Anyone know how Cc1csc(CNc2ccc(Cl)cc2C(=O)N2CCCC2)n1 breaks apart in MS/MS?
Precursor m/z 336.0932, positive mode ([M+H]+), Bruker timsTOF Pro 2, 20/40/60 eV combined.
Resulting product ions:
dominant, 30-100%: 112.0222 [C5H6NS+],265.0206 [C12H10ClN2OS+]. intermediate, 5-30%: 72.0037,72.0816 [C4H10N+],100.0222 [C4H6NS+],111.0002 [C6H4Cl+],126.0019,166.0059 [C8H5ClNO+],168.0215 [C8H7ClNO+],230.0511,237.0253 [C11H10ClN2S+],247.0098 [C12H8ClN2S+],318.0831 [C16H17ClN3S+],336.0940 [C16H19ClN3OS+]. minor, 0-5%: 229.0434 [C12H9N2OS+].
CCS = 177.2
